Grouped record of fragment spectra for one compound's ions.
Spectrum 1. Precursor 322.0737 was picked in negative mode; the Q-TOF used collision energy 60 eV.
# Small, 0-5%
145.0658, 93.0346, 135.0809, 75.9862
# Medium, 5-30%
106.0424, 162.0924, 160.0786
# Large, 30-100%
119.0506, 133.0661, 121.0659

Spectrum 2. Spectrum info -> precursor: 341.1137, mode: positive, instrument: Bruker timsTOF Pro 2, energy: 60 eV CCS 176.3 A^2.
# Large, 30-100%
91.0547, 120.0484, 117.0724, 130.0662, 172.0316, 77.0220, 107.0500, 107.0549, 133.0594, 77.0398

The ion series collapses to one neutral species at 323.0810 from 322.0737 as [M-H]-, 323.0799 from 341.1137 as [M+NH4]+.
formula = C13H16F3NO3S
fragments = from the [M-H]- precursor, 162.0924 C10H12NO-; 133.0661 C9H9O-; 121.0659 C8H9O-; 119.0506 C8H7O-; 106.0424 C7H6O-
smiles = CC1c2ccccc2OC1CNS(=O)(=O)CCC(F)(F)F
